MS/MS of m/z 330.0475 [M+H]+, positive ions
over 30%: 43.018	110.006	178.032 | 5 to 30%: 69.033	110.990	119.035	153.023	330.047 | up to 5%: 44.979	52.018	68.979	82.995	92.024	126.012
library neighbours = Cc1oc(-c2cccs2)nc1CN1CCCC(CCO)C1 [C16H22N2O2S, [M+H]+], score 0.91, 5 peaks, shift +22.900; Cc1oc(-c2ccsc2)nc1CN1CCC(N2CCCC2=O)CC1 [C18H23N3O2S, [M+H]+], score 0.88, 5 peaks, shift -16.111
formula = C14H11N5OS2
fragments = 178.032 C9H8NOS+; 153.023 C5H5N4S+; 110.006 C5H4NS+
groups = thioether; thiophene; imidazole; pyrimidine
smiles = Cc1oc(-c2cccs2)nc1CSc1ncnc2nc[nH]c12
instrument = Orbitrap ID-X, MSn scans merged into one pseudo-MS2
collision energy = NCE 20/30/40/60 merged
